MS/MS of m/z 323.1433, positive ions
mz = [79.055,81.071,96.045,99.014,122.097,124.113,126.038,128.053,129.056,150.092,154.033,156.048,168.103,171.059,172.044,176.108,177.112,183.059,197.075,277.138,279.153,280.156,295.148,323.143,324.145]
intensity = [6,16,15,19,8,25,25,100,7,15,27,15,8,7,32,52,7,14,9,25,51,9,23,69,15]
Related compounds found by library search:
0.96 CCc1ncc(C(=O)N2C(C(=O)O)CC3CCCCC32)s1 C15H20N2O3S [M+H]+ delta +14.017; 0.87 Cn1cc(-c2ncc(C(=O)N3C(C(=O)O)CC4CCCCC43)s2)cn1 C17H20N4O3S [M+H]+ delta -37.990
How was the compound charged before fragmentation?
[M+H]+
MolecularFormula:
C16H22N2O3S
Which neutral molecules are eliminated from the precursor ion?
CO2 (carbon dioxide) to 279.153
Which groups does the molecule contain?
carboxylic acid; amide; pyrrolidine; thiazole
SMILES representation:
CCCc1ncc(C(=O)N2C(C(=O)O)CC3CCCCC32)s1
Identity:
1-(2-propyl-1,3-thiazole-5-carbonyl)-octahydro-1H-indole-2-carboxylic acid
Instrument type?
Bruker timsTOF Pro 2
Collision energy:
40 eV
Collision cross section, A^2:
179.2
